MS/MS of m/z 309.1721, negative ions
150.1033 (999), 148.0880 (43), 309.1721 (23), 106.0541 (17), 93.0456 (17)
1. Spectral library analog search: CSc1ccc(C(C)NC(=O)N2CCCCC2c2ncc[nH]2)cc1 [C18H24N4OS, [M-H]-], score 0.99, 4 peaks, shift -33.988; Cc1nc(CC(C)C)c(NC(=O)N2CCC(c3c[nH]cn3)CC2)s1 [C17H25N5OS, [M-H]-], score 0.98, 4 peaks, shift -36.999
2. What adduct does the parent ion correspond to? [M-H]-
3. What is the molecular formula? C18H22N4O
4. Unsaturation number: 10
5. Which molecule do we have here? N-(2,3-dihydro-1H-inden-1-yl)-2-(1H-imidazol-2-yl)piperidine-1-carboxamide
6. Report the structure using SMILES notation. O=C(NC1CCc2ccccc21)N1CCCCC1c1ncc[nH]1
7. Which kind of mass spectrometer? Bruker timsTOF Pro 2
8. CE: 20/40/60 eV combined
9. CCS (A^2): 177.5
